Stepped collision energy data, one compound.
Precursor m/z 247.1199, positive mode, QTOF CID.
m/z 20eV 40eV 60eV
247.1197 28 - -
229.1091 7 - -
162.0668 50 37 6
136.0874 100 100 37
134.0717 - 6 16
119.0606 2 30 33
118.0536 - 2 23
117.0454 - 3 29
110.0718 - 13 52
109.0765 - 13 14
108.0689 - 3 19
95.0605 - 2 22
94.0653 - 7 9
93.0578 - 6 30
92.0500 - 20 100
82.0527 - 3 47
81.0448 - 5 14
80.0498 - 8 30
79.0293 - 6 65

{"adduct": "[M+H]+", "fragments": "162.0668 C8H8N3O+; 136.0874 C7H10N3+; 134.0717 C7H8N3+; 119.0606 C7H7N2+; 118.0536 C7H6N2+; 117.0454 C7H5N2+; 108.0689 C6H8N2+; 95.0605 C5H7N2+", "formula": "C12H14N4O2", "smiles": "c1cc(NC(=O)NCC#CCO)nnc1C1CC1", "name": "1-(6-cyclopropylpyridazin-3-yl)-3-(4-hydroxybut-2-yn-1-yl)urea"}
